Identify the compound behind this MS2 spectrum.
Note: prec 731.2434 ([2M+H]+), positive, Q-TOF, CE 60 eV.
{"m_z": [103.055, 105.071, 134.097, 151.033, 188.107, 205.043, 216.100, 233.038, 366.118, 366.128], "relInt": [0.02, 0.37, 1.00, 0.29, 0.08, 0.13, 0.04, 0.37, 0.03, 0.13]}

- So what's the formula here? C20H19N3O2S
- Give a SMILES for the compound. O=C(Nc1ccc2scnc2c1)C1CC(=O)N(CCc2ccccc2)C1
